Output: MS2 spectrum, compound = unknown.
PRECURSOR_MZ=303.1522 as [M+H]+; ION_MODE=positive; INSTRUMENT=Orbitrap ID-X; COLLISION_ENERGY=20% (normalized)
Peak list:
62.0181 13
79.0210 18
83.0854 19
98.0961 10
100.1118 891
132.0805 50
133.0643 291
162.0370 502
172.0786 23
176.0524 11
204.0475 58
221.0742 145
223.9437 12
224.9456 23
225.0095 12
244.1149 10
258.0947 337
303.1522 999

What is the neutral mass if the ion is [M+H]+? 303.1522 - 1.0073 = 302.1449 Da.
Considering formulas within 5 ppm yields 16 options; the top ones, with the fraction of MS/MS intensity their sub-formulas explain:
C7H20F2N8OS +0.1 ppm, 98%
C9H18N8O4 -0.6 ppm, 97%
C17H22N2OS -1.2 ppm, 98%
Coverage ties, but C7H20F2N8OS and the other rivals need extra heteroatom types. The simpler C17H22N2OS is right (-1.2 ppm; RDBE 8).
Which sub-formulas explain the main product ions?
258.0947 C15H16NOS+, loss of C2H7N
221.0742 C11H13N2OS+, loss of C6H10
204.0475 C11H10NOS+, loss of C6H13N
162.0370 C9H8NS+, loss of C8H15NO
132.0805 C9H10N+, loss of C8H13NOS
100.1118 C6H14N+, loss of C11H9NOS
The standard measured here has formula C17H22N2OS and structure Cn1cc(SCC(=O)NC2CCCCC2)c2ccccc21.
